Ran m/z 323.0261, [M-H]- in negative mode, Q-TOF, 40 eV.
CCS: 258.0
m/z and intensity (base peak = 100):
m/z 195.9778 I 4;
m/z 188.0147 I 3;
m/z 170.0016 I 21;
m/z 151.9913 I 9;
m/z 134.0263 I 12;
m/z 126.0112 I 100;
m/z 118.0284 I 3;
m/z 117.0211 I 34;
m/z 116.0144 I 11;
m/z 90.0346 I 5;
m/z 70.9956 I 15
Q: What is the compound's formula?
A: C14H13ClN2O3S
Q: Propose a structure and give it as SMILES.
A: CCc1nc(CC(=O)Nc2ccc(C(=O)O)c(Cl)c2)cs1
